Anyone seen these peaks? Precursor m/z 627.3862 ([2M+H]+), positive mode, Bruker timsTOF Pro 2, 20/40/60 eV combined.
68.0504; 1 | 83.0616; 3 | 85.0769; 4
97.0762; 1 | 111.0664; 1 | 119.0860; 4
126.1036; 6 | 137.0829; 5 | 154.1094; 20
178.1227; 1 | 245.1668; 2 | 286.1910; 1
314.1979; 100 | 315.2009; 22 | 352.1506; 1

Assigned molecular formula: C17H23N5O
Product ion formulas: 314.1979 C17H24N5O+, 154.1094 C6H12N5+, 137.0829 C6H9N4+, 119.0860 C9H11+, 85.0769 C4H9N2+
Annotation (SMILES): Cc1ccc(CCC(=O)NC2CNCC2n2ccnn2)c(C)c1
